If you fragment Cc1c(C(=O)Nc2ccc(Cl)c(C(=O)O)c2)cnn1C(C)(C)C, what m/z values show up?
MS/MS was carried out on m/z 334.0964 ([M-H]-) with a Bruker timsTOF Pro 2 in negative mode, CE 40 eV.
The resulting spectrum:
moderate [5 to 30%]: [81.0450; 137.1074; 157.0400; 182.0342; 182.0384; 198.0683; 288.0771]
intense [over 30%]: [254.1291]
Ion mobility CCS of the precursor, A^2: 178.7
